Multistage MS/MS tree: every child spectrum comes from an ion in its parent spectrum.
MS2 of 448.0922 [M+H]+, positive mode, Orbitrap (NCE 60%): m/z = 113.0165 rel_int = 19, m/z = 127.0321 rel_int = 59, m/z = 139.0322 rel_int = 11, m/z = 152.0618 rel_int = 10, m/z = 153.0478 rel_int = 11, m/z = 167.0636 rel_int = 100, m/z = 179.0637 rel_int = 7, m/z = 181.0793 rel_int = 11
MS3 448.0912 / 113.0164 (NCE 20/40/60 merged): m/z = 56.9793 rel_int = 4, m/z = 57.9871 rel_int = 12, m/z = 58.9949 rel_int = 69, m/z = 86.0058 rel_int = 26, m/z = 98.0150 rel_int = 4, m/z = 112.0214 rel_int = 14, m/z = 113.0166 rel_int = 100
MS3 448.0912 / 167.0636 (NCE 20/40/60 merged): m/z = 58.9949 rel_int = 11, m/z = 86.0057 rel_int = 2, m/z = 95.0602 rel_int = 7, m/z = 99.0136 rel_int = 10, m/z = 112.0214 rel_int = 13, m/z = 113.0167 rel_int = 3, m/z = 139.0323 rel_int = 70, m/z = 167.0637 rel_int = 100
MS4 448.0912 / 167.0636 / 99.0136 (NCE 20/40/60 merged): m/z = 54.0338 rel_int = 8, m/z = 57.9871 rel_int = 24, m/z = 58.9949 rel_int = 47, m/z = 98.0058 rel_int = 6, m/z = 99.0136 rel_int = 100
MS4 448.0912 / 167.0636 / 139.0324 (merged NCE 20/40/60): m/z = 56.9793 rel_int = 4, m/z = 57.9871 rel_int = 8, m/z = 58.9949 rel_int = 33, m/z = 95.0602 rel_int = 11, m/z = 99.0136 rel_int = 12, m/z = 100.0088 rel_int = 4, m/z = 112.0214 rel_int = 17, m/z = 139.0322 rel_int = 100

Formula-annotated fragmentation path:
C21H23ClN3O2S2+, minus C17H18ClNO2S gives C4H5N2S+
C21H23ClN3O2S2+, minus C13H12ClNO2S gives C8H11N2S+, minus C4H6N gives C4H5NS+
C21H23ClN3O2S2+, minus C13H12ClNO2S gives C8H11N2S+, minus C2H4 gives C6H7N2S+
{"formula": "C21H22ClN3O2S2", "smiles": "C1CCN(c2nccs2)CC1CNS(=O)(=O)c1cccc(-c2ccc(Cl)cc2)c1"}
